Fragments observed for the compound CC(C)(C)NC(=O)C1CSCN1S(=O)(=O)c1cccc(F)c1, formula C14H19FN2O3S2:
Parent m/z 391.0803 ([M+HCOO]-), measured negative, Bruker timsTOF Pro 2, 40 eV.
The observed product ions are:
high, above 30% of base peak: [158.0637 [C7H12NOS-]	158.9917 [C6H4FO2S-]]
mid, 5-30%: [95.0300 [C6H4F-]]
low, below 5%: [299.0834]
